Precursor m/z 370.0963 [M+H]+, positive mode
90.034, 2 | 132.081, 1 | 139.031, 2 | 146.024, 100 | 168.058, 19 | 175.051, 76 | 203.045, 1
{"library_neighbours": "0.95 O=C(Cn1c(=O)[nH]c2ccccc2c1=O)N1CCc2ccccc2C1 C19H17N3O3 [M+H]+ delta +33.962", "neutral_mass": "369.0880", "formula": "C19H16ClN3O3", "fragments": "175.051 C9H7N2O2+; 168.058 C9H11ClN+; 146.024 C8H4NO2+", "rdbe": "13", "smiles": "C(=O)(Cn1c(=O)[nH]c2ccccc2c1=O)N1CCc2ccc(Cl)cc2C1", "instrument": "Bruker timsTOF Pro 2", "collision_energy": "40 eV", "ccs": "185.4"}
